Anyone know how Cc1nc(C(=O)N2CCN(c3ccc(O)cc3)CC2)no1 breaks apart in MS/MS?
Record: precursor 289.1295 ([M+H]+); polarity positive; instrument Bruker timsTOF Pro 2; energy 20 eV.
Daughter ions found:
HIGH (above 30% of base peak) at m/z 138.0665 [C6H8N3O+], 175.0872 [C10H11N2O+], 176.0945 [C10H12N2O+], 205.0978 [C11H13N2O2+], 228.1139, 230.0930, 247.1198 [C12H15N4O2+].
MID (5-30%) at m/z 135.0681 [C6H7N4+], 136.0755 [C8H10NO+], 148.0760 [C9H10NO+], 177.1017 [C10H13N2O+], 201.1027, 203.0822 [C11H11N2O2+], 219.1244 [C11H15N4O+], 245.0915, 289.1306 [C14H17N4O3+].
